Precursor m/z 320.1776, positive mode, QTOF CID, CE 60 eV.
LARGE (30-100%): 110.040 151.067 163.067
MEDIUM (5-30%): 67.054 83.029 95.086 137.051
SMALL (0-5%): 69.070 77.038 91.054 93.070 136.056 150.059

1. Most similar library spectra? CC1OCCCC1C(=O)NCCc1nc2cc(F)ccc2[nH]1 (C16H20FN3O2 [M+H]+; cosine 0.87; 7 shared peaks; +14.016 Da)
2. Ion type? [M+H]+
3. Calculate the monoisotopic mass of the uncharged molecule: 319.1696
4. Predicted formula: C17H22FN3O2
5. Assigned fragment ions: 163.067 C9H8FN2+, 151.067 C8H8FN2+, 137.051 C7H6FN2+, 95.086 C7H11+, 93.070 C7H9+, 69.070 C5H9+, 67.054 C5H7+
6. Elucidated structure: CC1(C)CC(C(=O)NCCc2nc3cc(F)ccc3[nH]2)CCO1
